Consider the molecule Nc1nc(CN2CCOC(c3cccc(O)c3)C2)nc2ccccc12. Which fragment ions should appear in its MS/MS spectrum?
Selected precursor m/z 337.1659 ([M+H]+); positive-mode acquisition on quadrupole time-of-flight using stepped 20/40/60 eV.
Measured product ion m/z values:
> 30 % | 337.1668
5–30 % | 201.1141,159.0790,158.0715,129.0452,146.0690,148.0761,119.0604
